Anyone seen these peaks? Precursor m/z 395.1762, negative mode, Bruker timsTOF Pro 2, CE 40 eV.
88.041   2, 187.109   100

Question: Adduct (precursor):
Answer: [M-H]-
Question: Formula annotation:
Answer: C18H28N4O4S
Question: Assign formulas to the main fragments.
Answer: 187.109 C8H15N2O3-
Question: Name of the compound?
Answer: 2-[({4-[(5-cyclohexyl-1,3-thiazol-2-yl)carbamoyl]morpholin-2-yl}methyl)(methyl)amino]acetic acid
Question: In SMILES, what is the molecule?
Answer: CN(CC(=O)O)CC1CN(C(=O)Nc2ncc(C3CCCCC3)s2)CCO1
